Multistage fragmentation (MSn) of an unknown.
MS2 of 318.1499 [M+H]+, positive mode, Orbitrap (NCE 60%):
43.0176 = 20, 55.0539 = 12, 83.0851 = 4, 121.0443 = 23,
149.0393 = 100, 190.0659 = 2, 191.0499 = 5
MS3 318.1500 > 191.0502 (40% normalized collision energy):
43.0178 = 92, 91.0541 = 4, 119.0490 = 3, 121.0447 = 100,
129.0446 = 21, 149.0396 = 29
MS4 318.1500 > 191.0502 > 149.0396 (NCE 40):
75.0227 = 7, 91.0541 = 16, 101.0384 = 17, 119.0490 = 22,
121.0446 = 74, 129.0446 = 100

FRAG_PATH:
C18H21FNO3+ -(C7H13NO)-> C11H8FO2+ -(C2H2O)-> C9H6FO+
Q: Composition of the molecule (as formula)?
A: C18H20FNO3
Q: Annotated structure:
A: C1(C(C)=O)=C(O)C(=O)N(C2CCCCC2)C1c1ccc(F)cc1
